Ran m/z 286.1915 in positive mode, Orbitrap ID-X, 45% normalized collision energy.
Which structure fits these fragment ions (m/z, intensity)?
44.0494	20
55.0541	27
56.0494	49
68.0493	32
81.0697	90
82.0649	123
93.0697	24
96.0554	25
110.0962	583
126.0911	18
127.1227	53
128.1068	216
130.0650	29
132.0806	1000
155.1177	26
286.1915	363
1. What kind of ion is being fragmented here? [M+H]+
2. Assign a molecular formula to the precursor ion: C17H24N3O+
3. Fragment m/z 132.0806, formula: C9H10N+
4. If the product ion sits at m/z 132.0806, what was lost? C8H14N2O
5. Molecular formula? C17H23N3O
6. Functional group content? amide; tertiary amine; aniline nitrogen; benzene ring; piperidine
7. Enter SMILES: c1cccc2c1C(C(=O)NC1CN3CCC1CC3)CCN2
